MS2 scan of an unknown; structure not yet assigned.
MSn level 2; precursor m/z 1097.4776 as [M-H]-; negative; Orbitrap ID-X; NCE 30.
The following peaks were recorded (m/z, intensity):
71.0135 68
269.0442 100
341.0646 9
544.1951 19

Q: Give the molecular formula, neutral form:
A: C53H78O24
Q: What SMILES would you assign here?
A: COC(C(=O)C(O)C(C)O)C1Cc2cc3cc(OC4CC(OC5CC(O)C(O)C(C)O5)C(OC)C(C)O4)c(C)c(O)c3c(O)c2C(=O)C1OC1CC(OC2CC(OC3CC(C)(O)C(O)C(C)O3)C(O)C(C)O2)C(O)C(C)O1
